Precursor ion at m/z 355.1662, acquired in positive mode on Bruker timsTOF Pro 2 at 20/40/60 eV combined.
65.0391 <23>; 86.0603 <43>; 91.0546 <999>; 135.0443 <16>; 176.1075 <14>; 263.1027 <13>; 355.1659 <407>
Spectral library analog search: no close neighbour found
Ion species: [M+H]+
Formula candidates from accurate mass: C20H22N2O4 (+2.7 ppm), C18H27FN2S2 (-3.0 ppm), C20H23ClN4 (-6.2 ppm); 63 CHNOPSFCl formulas within 10 ppm
Formula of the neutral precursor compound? C20H22N2O4
Major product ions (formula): 91.0546 C7H7+, 86.0603 C4H8NO+
Structure, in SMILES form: O=C(O)c1ccc(CNC(=O)C2CN(Cc3ccccc3)CCO2)cc1
Name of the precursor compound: 4-{[(4-benzylmorpholin-2-yl)formamido]methyl}benzoic acid
